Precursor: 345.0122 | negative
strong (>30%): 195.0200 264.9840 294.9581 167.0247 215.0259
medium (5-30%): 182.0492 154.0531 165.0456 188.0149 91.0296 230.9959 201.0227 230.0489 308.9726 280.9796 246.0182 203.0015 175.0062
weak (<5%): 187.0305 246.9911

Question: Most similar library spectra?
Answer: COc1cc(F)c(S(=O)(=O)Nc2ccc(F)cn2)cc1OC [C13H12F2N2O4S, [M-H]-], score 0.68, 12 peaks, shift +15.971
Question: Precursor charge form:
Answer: [M-H]-
Question: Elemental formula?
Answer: C13H12ClFN2O4S
Question: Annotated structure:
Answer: COc1cc(F)c(S(=O)(=O)Nc2ncccc2Cl)cc1OC
Question: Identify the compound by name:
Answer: N-(3-chloropyridin-2-yl)-2-fluoro-4,5-dimethoxybenzene-1-sulfonamide
Question: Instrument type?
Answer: Bruker timsTOF Pro 2
Question: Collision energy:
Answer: 40 eV
Question: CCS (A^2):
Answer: 271.8
